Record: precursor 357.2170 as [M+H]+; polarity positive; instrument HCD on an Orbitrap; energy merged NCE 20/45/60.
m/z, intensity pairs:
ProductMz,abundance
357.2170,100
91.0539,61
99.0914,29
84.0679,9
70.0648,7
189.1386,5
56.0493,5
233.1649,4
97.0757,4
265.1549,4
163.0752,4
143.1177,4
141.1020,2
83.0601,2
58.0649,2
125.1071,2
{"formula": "C21H28N2O3", "smiles": "COc1cccc(OCC(O)CN2CCN(Cc3ccccc3)CC2)c1"}
